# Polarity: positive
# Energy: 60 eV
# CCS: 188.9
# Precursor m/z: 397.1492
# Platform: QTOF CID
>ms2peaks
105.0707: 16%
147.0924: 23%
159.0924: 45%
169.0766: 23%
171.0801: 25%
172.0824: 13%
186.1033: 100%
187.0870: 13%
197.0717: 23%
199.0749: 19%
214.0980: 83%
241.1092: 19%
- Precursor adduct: [M+H]+
- what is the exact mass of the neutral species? 396.1409
- Determine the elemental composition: C18H19F3N4O3
- What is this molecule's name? 1-(3,5-dimethylphenyl)-5-[2-hydroxy-3-(2,2,2-trifluoroethoxy)propyl]-1H,4H,5H-pyrazolo[3,4-d]pyrimidin-4-one
- Propose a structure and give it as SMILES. Cc1cc(C)cc(-n2ncc3c(=O)n(CC(O)COCC(F)(F)F)cnc32)c1
